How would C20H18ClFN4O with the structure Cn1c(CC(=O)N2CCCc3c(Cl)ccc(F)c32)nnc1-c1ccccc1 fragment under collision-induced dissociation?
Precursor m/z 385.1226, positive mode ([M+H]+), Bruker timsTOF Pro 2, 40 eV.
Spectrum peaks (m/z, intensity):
#peak_mz,I
172.0878,1.00
200.0827,0.89
385.1233,0.57
118.0659,0.12
212.0279,0.05
